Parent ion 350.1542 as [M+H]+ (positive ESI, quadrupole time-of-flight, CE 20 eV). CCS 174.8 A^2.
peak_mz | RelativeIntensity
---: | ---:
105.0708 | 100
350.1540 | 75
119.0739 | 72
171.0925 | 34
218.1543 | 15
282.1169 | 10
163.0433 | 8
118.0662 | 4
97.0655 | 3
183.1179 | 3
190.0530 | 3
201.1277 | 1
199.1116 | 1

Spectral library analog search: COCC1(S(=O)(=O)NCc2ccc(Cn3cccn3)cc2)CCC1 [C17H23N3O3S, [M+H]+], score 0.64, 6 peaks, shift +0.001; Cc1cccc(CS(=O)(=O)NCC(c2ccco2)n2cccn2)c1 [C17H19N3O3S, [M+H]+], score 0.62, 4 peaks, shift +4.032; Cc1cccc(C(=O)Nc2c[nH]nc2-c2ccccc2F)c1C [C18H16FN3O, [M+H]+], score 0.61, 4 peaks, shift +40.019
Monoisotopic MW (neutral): 349.1460
Which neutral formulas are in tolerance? C12H26F3N3OS2 (0.0 ppm), C17H23N3O3S (+2.6 ppm), C15H20FN7S (-4.5 ppm), C13H27F3NO2PS (+4.9 ppm), C12H23F4N3O2S (+6.3 ppm); 61 CHNOPSFCl formulas within 10 ppm
MolecularFormula: C17H23N3O3S
Peak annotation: 282.1169 C14H20NO3S+, 171.0925 C11H11N2+, 163.0433 C6H11O3S+, 119.0739 C8H9N+, 105.0708 C8H9+
What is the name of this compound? 1-(oxan-4-yl)-N-({4-[(1H-pyrazol-1-yl)methyl]phenyl}methyl)methanesulfonamide
Structure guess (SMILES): O=S(=O)(CC1CCOCC1)NCc1ccc(Cn2cccn2)cc1
